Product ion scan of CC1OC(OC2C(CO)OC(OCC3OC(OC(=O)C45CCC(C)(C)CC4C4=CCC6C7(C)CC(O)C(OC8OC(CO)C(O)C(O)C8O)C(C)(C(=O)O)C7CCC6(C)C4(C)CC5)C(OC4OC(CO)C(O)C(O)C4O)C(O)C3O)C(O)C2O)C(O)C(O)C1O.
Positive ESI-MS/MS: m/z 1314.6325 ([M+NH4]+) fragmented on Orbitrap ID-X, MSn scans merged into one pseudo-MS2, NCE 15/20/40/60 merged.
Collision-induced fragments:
85.0283(46) C4H5O2+,129.0545(51) C6H9O3+,145.0495(32) C6H9O4+,147.0651(36) C6H11O4+,273.0972(33) C12H17O7+,309.1185(100) C12H21O9+,325.1134(46) C12H21O10+,457.3318(38)
